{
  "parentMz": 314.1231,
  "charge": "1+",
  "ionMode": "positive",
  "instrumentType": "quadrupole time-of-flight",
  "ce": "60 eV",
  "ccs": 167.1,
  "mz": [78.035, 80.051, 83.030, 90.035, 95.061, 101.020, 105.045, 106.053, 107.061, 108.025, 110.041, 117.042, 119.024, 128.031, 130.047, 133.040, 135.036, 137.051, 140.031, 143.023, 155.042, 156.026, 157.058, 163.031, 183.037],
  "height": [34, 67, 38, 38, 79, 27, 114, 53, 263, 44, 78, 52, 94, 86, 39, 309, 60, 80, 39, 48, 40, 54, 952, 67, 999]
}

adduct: [M+H]+
formula: C13H14F3N5O
groups: urea; pyridine; pyrazole; trifluoromethyl
smiles: N(CCc1cn[nH]c1)C(=O)Nc1cnc(C(F)(F)F)c(C)c1
